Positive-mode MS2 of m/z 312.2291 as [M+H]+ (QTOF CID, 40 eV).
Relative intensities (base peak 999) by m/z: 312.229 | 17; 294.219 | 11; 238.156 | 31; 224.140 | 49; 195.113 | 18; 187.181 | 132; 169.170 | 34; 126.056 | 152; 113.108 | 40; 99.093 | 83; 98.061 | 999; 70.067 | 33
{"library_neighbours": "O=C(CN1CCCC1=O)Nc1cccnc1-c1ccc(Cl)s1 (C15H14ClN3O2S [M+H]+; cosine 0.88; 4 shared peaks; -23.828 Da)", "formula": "C16H29N3O3", "precursor_ion": "C16H30N3O3+", "smiles": "CC(C)(C)C(O)CN1CCN(C(=O)CN2CCCC2=O)CC1"}
